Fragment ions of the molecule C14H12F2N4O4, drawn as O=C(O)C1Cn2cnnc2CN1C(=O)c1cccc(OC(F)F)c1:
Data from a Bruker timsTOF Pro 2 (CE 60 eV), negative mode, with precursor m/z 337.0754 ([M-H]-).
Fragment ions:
s, 30-100%: 162.055 [C9H8NO2-], 144.046, 95.031, 143.032 [C7H5F2O-], 135.045 [C8H7O2-], 75.025 | m, 5-30%: 212.051, 67.000 [CHF2O-]
